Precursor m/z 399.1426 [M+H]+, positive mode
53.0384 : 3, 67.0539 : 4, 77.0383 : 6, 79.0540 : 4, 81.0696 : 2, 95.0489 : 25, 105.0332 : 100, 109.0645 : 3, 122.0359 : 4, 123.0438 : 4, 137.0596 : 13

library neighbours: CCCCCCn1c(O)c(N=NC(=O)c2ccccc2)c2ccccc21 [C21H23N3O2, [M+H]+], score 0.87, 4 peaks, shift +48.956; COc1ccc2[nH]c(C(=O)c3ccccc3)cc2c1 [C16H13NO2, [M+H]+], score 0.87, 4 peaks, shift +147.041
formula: C22H22O7
precursor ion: C22H23O7+
fragments: 137.0596 C8H9O2+, 105.0332 C7H5O+, 95.0489 C6H7O+
smiles: C(=O)(OCC1=CC(OC)C(O)C(OC(=O)c2ccccc2)C1O)c1ccccc1
instrument: Orbitrap ID-X
collision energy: NCE 60
